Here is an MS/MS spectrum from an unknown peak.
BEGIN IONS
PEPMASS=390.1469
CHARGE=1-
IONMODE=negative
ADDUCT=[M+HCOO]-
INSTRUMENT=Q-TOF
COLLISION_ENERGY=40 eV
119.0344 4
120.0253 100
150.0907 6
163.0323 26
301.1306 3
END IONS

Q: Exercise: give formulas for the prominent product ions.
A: 163.0323 C8H4FN2O-; 150.0907 C9H12NO-; 120.0253 C7H3FN-
Q: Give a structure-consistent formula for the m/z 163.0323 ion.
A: C8H4FN2O-
Q: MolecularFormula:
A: C18H20FN3O3
Q: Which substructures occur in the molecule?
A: amide; nitrile; benzene ring; piperidine; aryl fluoride
Q: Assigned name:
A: (2R,3S)-2-[1-(2-cyano-3-fluorobenzoyl)piperidin-4-yl]oxolane-3-carboxamide
Q: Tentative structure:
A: N#Cc1c(F)cccc1C(=O)N1CCC(C2OCCC2C(N)=O)CC1
